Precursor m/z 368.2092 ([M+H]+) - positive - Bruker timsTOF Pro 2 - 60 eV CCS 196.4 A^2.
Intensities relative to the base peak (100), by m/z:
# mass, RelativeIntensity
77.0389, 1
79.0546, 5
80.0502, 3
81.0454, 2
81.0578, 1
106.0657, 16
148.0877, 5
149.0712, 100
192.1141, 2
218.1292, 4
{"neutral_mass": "367.2008", "formula": "C20H25N5O2", "fragments": "149.0712 C8H9N2O+, 106.0657 C7H8N+, 79.0546 C6H7+", "smiles": "c1(C2CC2)cc(C(=O)N2CCN(C(C(N)=O)c3ccccc3)CC2)nn1C"}
